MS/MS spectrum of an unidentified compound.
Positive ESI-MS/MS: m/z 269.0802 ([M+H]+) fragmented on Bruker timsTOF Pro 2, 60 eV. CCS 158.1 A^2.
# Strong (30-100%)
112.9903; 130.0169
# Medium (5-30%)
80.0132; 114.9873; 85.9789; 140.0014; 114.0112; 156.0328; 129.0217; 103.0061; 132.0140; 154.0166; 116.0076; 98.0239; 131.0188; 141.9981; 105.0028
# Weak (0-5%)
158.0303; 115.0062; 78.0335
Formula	C11H13ClN4O2
Name	3-[(5-chloropyrimidin-2-yl)amino]-1-(propan-2-yl)pyrrolidine-2,5-dione
Smiles	CC(C)N1C(=O)CC(Nc2ncc(Cl)cn2)C1=O
